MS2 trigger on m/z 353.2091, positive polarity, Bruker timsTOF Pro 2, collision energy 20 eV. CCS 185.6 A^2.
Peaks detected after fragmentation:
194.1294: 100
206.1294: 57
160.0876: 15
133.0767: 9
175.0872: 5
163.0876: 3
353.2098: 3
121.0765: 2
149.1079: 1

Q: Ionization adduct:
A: [M+H]+
Q: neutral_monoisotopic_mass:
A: 352.2012
Q: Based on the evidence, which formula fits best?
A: C19H24N6O
Q: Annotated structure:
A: Cc1cc(C)c(C#N)c(NCC2CCC(=O)N(C)C2c2cnn(C)c2)n1
